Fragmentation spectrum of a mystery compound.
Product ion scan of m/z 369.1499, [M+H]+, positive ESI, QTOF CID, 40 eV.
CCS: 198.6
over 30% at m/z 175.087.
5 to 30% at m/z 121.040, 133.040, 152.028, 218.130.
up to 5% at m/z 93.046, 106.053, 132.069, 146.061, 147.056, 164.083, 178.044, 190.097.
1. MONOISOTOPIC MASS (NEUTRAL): 368.1419
2. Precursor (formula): C18H21N6OS+
3. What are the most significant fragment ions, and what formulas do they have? 218.130 C12H16N3O+; 175.087 C10H11N2O+; 152.028 C6H6N3S+; 147.056 C8H7N2O+; 146.061 C9H8NO+; 133.040 C7H5N2O+; 121.040 C6H5N2O+
4. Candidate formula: C18H20N6OS
5. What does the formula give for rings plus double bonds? 12
6. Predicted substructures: amide; aniline nitrogen; pyridine; thiophene; pyrimidine
7. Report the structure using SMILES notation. C(CNC(=O)c1ccc(NCC2CC2)nc1)Nc1ncnc2sccc12
